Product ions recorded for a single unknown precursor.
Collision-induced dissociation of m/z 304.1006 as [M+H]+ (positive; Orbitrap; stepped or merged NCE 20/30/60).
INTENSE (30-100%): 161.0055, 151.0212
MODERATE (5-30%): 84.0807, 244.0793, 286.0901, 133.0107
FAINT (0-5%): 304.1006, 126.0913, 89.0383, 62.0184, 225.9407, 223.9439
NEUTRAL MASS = 303.0929
DIAGNOSTIC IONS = 84.0807 = tetrahydropyridinium (piperidine type)
FORMULA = C16H17NO3S
SMILES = O=C(O)CC1CCCCN1C(=O)c1cccc2ccsc12
